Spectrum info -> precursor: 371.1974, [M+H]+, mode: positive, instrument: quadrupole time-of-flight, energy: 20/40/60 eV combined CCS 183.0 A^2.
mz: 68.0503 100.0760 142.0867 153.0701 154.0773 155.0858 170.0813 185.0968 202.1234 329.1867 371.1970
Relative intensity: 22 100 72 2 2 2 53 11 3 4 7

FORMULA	C21H26N2O4
GROUPS	amide; methoxy; benzene ring; pyrrolidine
SMILES	COc1ccc2ccccc2c1CCNC(=O)C1CC(OC)CN1C(C)=O
